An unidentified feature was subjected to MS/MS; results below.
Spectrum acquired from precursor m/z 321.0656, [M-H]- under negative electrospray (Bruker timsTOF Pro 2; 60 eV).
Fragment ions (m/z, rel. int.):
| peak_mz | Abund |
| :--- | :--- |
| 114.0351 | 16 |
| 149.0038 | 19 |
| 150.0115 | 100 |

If [M-H]- is correct, the neutral compound is 321.0656 + 1.0073 = 322.0729 Da.
Accurate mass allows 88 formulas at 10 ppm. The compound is C15H15ClN2O4 (+2.6 ppm, 9 rings plus double bonds).
Fragment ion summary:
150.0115 C8H5ClN-, loss of C7H9NO4
149.0038 C8H4ClN-, loss of C7H10NO4
114.0351 C8H4N-, loss of C7H10ClNO4
Observed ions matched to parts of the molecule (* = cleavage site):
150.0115 *c1cc2cc(Cl)ccc2[nH]1
149.0038 *c1cc2cc(Cl)ccc2[nH]1
114.0351 *c1ccc2[nH]c(*)cc2c1
This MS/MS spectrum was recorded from O=C(O)CC1CN(C(=O)c2cc3cc(Cl)ccc3[nH]2)CCO1, which has the formula C15H15ClN2O4.
Stereochemistry: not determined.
